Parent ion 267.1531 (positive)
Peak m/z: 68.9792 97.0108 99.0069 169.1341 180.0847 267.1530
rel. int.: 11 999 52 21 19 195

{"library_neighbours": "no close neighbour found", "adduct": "[M+H]+", "neutral_mass": "266.1453", "candidate_formulas": "C14H22N2OS (+2.0 ppm), C19H19F (-4.7 ppm), C11H20F2N2O3 (+6.1 ppm), C7H19FN8S (+7.8 ppm), C16H20F2O (-9.0 ppm); 14 CHNOPSFCl formulas within 10 ppm", "formula": "C14H22N2OS", "rdbe": "5", "smiles": "CCCC(=O)NC1CCCN(Cc2cccs2)C1", "instrument": "Bruker timsTOF Pro 2", "collision_energy": "20/40/60 eV combined", "ccs": "161.1"}
